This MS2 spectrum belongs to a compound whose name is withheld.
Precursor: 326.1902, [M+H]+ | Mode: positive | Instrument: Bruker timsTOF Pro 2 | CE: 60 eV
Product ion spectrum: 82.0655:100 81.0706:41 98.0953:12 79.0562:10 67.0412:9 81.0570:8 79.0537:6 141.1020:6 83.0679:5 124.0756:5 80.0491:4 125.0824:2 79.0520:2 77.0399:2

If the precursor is [M+H]+, then M = 326.1902 - 1.0073 = 325.1829 Da.
Taking C16H27N3O2S from the 26 candidates at 10 ppm (+1.6 ppm error, RDBE 5).
Main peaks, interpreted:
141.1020 C7H13N2O+, loss of C9H15NOS
98.0953 C6H12N+, loss of C10H16N2O2S
82.0655 C5H8N+, loss of C11H20N2O2S
81.0706 C6H9+, loss of C10H19N3O2S
81.0570 C5H7N+, loss of C11H21N2O2S
79.0537 C6H7+, loss of C10H21N3O2S
67.0412 C4H5N+, loss of C12H23N2O2S
Substructure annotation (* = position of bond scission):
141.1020 *NC(C)c1c(C)noc1C
98.0953 *NC1CCCC(*)C1
81.0706 *C1CCCC(*)C1
79.0537 *C1CCCC(*)C1
Assigned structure CCSC1CCCC(NC(=O)NC(C)c2c(C)noc2C)C1; molecular formula C16H27N3O2S.
